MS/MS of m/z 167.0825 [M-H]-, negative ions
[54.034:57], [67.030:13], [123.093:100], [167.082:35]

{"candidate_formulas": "C8H12N2O2 (-0.6 ppm)", "formula": "C8H12N2O2", "smiles": "OC(=O)c1cc(C(C)C)nn1C", "instrument": "Orbitrap ID-X", "collision_energy": "NCE 15"}
